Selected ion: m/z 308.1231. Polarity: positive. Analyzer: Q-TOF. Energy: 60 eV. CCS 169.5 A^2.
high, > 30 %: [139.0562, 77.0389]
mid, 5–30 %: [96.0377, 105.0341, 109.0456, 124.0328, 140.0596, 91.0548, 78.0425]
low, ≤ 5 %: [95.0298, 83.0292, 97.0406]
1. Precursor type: [M+H]+
2. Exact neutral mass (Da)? 307.1155
3. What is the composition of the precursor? C15H19FN3OS+
4. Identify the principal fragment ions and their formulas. 139.0562 C8H8FO+, 109.0456 C7H6F+, 105.0341 C7H5O+, 96.0377 C6H5F+, 77.0389 C6H5+
5. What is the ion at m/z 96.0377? C6H5F+
6. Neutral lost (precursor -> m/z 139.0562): C7H11N3S
7. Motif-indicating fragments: 109.0456 = fluorobenzyl, 91.0548 = benzyl/tropylium, 77.0389 = phenyl
8. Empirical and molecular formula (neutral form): C15H18FN3OS
9. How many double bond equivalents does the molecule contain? 8
10. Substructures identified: methoxy, thioether, benzene ring, aryl fluoride
11. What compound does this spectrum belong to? 3-{[(3-fluoro-4-methoxyphenyl)methyl]sulfanyl}-5H,6H,7H,8H,9H-[1,2,4]triazolo[4,3-a]azepine
12. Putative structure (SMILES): COc1ccc(CSc2nnc3n2CCCCC3)cc1F
